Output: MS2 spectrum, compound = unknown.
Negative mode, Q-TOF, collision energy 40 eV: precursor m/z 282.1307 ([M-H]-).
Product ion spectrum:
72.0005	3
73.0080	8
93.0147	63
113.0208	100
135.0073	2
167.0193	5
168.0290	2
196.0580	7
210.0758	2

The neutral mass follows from [M-H]- as 282.1307 + 1.0073 = 283.1380 Da.
Mass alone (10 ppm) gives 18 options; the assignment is C15H19F2NO2, error -1.4 ppm, RDBE 6.
Which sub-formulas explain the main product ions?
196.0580 C10H8F2NO-, loss of C5H10O
167.0193 C8H3F2NO-, loss of C7H15O
113.0208 C6H3F2-, loss of C9H15NO2
93.0147 C6H2F-, loss of C9H16FNO2
73.0080 C6H-, loss of C9H17F2NO2
72.0005 C6-, loss of C9H18F2NO2
This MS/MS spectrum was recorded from COC1C(C)C(NC(=O)c2cc(F)cc(F)c2)C1(C)C, which has the formula C15H19F2NO2.
Heads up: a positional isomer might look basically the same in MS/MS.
